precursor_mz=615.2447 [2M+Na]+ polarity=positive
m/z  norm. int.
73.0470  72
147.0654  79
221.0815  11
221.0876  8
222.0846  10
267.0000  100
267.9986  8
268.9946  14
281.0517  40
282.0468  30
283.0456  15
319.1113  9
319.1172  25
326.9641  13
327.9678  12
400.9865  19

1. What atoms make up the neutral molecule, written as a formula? C16H16N4O2
2. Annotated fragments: 319.1172 C16H16N4NaO2+
3. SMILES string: Cc1ncn(CCC(=O)Nc2cccc(C#N)c2)c(=O)c1C
4. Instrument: Bruker timsTOF Pro 2
5. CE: 60 eV
6. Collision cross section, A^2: 229.8
